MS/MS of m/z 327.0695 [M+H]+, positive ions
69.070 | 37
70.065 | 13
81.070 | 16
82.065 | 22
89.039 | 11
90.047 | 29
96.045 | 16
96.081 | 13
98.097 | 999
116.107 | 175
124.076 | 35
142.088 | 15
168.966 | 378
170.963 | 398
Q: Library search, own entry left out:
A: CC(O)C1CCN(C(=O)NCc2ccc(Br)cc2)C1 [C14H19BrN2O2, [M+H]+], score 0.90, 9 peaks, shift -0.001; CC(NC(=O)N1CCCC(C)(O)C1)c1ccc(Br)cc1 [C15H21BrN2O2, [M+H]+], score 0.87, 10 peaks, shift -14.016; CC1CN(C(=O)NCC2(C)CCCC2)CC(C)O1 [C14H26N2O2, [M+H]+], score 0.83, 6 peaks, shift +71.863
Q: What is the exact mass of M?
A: 326.0630
Q: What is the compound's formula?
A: C14H19BrN2O2
Q: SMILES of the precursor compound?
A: CC1CCN(C(=O)NCc2ccc(Br)cc2)CC1O
Q: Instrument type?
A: Bruker timsTOF Pro 2
Q: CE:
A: 40 eV
Q: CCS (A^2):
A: 168.9
